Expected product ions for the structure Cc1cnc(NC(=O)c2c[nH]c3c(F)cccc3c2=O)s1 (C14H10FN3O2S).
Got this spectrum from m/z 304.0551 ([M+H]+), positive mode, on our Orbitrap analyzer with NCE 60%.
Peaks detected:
strong (>30%): 115.032 [C4H7N2S+] 208.041
medium (5-30%): 73.011 134.040 [C8H5FN+] 146.040 [C9H5FN+] 162.035 [C9H5FNO+] 190.030 [C10H5FNO2+]
weak (<5%): 88.021 170.035
